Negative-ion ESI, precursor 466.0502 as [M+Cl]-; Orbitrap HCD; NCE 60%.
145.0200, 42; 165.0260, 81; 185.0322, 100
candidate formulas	C14H23FNO9PS (-1.7 ppm), C12H20ClF5N3O4P (+1.8 ppm), C17H11F6N5O2 (-2.1 ppm), C19H15ClFN5O4 (+2.6 ppm); 136 CHNOPSFCl formulas within 5 ppm
formula	C17H11F6N5O2
smiles	O=C(NCc1ccc(OC(F)(F)F)cc1)c1nnn(-c2ccc(C(F)(F)F)cc2)n1
